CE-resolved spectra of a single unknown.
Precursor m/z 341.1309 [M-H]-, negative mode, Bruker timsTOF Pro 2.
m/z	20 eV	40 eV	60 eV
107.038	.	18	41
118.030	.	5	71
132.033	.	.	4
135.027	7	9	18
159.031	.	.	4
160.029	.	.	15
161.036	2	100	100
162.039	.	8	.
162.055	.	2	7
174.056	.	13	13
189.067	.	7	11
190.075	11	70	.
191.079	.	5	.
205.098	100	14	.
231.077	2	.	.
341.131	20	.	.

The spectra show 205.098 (C11H13N2O2-) as the strongest signal at low energy, with 161.036 (C8H5N2O2-) taking its place at high energy.
Q: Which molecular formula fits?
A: C19H19FN2O3
Q: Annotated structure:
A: COc1ccc(NC(=O)Cc2ccc(F)cc2)c(C(=O)NC2CC2)c1
